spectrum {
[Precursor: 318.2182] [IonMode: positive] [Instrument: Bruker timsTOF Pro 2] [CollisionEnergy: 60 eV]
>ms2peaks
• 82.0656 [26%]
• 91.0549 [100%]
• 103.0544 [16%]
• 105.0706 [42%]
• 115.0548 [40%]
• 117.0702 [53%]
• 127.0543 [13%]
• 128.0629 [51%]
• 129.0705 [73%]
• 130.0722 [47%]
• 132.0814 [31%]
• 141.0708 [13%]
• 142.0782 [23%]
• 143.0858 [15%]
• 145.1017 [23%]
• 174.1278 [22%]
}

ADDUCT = [M+H]+
FORMULA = C18H27N3O2
SMILES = NCC1(c2ccccc2)CCN(C(=O)NC2CCCOC2)CC1
